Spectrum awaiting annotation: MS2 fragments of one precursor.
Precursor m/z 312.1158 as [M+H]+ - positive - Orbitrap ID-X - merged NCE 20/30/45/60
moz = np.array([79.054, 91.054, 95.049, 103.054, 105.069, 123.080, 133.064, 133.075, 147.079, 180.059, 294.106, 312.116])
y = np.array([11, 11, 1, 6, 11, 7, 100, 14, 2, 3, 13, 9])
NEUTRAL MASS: 311.1092
PRECURSOR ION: C17H18N3OS+
FRAGMENTS: 294.106 C17H16N3S+; 133.064 C9H9O+; 79.054 C6H7+
NEUTRAL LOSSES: H2O (water) to 294.106
DIAGNOSTIC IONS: 91.054 = benzyl/tropylium
FORMULA: C17H17N3OS
RDBE: 11
GROUPS: amide, benzene ring, thiophene, pyrazole
SMILES: CCc1ccc(C(=O)Nc2cc(-c3ccn[nH]3)sc2C)cc1
NAME: 4-ETHYL-N-[2-METHYL-5-(1H-PYRAZOL-5-YL)THIOPHEN-3-YL]BENZAMIDE
